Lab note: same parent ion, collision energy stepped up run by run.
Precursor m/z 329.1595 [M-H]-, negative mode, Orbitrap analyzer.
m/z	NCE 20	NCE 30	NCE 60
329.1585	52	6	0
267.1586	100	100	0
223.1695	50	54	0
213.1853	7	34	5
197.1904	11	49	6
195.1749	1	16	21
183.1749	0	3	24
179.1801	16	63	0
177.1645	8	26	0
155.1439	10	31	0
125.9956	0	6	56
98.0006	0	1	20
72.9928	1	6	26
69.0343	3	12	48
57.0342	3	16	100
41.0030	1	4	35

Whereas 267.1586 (C15H23O4-) is the most intense fragment under gentle conditions, 57.0342 (C3H5O-) prevails under harsh ones.
1. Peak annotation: 267.1586 C15H23O4-, 223.1695 C14H23O2-, 213.1853 C13H25O2-, 197.1904 C13H25O-, 195.1749 C13H23O-, 183.1749 C12H23O-, 177.1645 C13H21-, 155.1439 C10H19O-
2. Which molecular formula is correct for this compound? C16H26O7
3. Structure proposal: CCCCCCCCCCC1C(=O)OC(C(=O)O)C1(O)C(=O)O
